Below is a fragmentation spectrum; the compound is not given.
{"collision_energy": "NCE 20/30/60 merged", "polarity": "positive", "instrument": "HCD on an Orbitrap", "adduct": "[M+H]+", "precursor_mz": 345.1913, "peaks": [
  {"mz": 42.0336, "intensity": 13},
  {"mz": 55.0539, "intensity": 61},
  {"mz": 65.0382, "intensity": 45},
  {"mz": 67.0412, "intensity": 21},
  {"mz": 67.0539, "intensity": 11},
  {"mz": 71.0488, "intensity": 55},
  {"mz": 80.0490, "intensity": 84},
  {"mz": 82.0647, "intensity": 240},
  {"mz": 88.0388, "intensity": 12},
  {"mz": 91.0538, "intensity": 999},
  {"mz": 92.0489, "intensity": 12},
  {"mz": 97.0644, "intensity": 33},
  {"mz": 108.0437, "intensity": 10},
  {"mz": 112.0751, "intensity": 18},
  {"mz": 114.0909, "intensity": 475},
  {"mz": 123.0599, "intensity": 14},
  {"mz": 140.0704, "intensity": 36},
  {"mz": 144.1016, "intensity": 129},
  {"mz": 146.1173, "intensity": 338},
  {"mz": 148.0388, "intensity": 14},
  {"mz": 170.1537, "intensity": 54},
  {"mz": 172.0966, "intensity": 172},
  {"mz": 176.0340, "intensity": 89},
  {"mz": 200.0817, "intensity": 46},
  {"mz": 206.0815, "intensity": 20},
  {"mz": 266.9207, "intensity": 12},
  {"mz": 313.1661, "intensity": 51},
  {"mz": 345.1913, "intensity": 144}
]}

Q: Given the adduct [M+H]+, what is the neutral mass? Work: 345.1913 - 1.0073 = 344.1840 Da.
Of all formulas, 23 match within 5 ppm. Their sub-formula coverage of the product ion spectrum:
C13H25ClN8O +0.1 ppm, 76%
C12H25N8O2P +0.6 ppm, 97%
C11H21FN10O2 +2.1 ppm, 87%
C18H24N4O3 -2.4 ppm, 99%
Fragment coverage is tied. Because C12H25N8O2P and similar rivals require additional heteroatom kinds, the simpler C18H24N4O3 is chosen (-2.4 ppm; RDBE 9).
Taking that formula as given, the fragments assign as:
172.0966 C8H14NO3+, loss of C10H11N3
146.1173 C7H16NO2+, loss of C11H9N3O
144.1016 C7H14NO2+, loss of C11H11N3O
114.0909 C6H12NO+, loss of C12H13N3O2
91.0538 C7H7+, loss of C11H18N4O3; benzyl/tropylium
82.0647 C5H8N+, loss of C13H17N3O3
80.0490 C5H6N+, loss of C13H19N3O3
For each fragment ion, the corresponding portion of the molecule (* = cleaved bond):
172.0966 *C(=O)N1CC(OC)CC1COC
146.1173 *N1CC(OC)CC1COC
144.1016 *N1CC(OC)CC1COC
91.0538 *Cc1ccccc1
Everything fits COCC1CC(OC)CN1C(=O)Nc1cnn(Cc2ccccc2)c1, a C18H24N4O3 molecule.
